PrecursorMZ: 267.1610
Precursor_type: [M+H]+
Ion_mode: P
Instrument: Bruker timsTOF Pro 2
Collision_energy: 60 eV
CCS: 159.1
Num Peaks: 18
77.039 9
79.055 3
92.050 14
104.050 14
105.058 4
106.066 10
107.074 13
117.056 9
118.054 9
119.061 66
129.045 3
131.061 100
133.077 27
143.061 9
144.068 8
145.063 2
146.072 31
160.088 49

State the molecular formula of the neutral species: C16H18N4
Inferred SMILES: Cc1cccc(CN(C)c2nc3ccccc3n2C)n1
